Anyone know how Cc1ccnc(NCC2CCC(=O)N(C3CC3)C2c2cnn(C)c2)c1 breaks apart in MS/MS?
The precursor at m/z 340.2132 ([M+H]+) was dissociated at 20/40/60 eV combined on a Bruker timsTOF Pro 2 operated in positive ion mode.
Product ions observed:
strong (>30%): 121.077
medium (5-30%): 92.050 133.077 220.145 232.145 283.157 340.214
weak (<5%): 94.066 163.087 175.087
Collision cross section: 180.8
